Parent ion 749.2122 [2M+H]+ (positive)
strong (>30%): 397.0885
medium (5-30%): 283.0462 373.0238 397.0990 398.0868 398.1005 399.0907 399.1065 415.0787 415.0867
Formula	C18H16F2N4OS
Fragments	283.0462 C11H9F2N4OS+
Smiles	Cc1cccc(-c2nnc(SCC(=O)Nc3ccc(F)c(F)c3)n2C)c1
Instrument	Bruker timsTOF Pro 2
Collision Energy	40 eV
Ccs	252.9
